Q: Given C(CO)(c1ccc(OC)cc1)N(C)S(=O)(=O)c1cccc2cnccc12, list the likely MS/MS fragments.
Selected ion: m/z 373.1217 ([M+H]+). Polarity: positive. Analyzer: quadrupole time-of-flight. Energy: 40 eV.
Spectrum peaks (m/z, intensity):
strong (>30%): 223.0542
medium (5-30%): 146.0611 [C9H8NO+] 129.0583 [C9H7N+]
weak (<5%): 194.0278 [C9H8NO2S+] 145.0533 [C9H7NO+]
